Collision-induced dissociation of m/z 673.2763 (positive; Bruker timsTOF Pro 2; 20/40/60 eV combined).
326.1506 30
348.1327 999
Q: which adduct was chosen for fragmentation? [2M+Na]+
State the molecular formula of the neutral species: C18H19N3O3
Determine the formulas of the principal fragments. 348.1327 C18H19N3NaO3+
Calc. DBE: 11
